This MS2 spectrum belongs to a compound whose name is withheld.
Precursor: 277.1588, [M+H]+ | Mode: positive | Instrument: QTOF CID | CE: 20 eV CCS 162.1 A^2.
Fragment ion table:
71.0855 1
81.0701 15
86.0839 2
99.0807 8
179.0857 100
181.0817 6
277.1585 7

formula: C12H24N2O3S
smiles: CCS(=O)(=O)N1CCN(C(=O)CCC(C)C)CC1
name: 1-[4-(ethanesulfonyl)piperazin-1-yl]-4-methylpentan-1-one
